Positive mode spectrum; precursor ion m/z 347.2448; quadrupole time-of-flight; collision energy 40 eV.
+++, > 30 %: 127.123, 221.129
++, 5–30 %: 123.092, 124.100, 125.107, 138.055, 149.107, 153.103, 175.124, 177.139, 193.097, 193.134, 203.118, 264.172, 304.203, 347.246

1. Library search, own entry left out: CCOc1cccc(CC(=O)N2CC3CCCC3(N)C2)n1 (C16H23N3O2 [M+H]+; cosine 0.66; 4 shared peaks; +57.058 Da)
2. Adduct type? [M+H]+
3. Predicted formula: C19H30N4O2
4. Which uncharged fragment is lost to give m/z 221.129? C7H14N2
5. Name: 2-[(1R,2R)-2-{octahydropyrrolo[1,2-a]pyrazine-2-carbonyl}cyclopropanecarbonyl]-octahydropyrrolo[1,2-a]pyrazine
6. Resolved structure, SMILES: O=C(C1CC1C(=O)N1CCN2CCCC2C1)N1CCN2CCCC2C1
